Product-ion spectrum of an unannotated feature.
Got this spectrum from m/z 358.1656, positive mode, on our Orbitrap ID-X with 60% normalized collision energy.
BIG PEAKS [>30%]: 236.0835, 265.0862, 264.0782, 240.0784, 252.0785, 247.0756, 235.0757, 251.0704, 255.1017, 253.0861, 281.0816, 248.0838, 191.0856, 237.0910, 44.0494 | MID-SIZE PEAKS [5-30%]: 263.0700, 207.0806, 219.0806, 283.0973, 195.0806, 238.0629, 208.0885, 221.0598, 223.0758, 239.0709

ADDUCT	[M+H]+
FRAGMENTS	265.0862 C17H13O3+; 264.0782 C17H12O3+; 252.0785 C16H12O3+; 251.0704 C16H11O3+; 247.0756 C17H11O2+; 240.0784 C15H12O3+; 236.0835 C16H12O2+; 235.0757 C16H11O2+
FORMULA	C20H23NO5
CLASS	Alkaloids and derivatives / Aporphines
GROUPS	phenol; methoxy; benzene ring
NAME	Rogersine beta-N-oxide
SMILES	COc1cc2c(cc1O)CC1c3c(cc(OC)c(OC)c3-2)CC[N+]1(C)[O-]
